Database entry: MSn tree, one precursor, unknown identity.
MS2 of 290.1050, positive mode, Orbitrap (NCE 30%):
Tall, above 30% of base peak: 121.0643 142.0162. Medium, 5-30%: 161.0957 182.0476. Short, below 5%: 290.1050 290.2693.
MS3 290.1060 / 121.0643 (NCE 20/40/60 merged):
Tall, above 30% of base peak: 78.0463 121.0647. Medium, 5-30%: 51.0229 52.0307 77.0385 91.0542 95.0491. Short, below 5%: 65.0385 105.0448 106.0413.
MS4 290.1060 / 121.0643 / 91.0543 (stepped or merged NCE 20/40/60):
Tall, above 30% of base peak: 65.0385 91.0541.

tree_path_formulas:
C15H17ClN3O+, minus C7H8ClN3 gives C8H9O+, minus CH2O gives C7H7+
Q: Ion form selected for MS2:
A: [M+H-H2O]+
Q: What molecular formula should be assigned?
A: C15H18ClN3O2
Q: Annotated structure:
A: COc1ccc(CC(C)(O)CNc2ncc(Cl)cn2)cc1
Q: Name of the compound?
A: 1-[(5-Chloropyrimidin-2-yl)amino]-3-(4-methoxyphenyl)-2-methylpropan-2-ol
